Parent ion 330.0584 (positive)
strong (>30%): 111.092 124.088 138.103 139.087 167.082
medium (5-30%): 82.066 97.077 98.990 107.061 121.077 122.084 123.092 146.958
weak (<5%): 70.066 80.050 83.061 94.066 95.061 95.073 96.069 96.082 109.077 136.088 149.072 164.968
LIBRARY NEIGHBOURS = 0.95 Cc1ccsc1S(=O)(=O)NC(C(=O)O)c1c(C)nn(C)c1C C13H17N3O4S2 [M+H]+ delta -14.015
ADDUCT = [M+H]+
FORMULA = C12H15N3O4S2
GROUPS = carboxylic acid; sulfonamide; thiophene; pyrazole
SMILES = Cc1nn(C)c(C)c1C(NS(=O)(=O)c1cccs1)C(=O)O
NAME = 2-(thiophene-2-sulfonamido)-2-(1,3,5-trimethyl-1H-pyrazol-4-yl)acetic acid
INSTRUMENT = Bruker timsTOF Pro 2
COLLISION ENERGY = 40 eV
CCS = 170.9
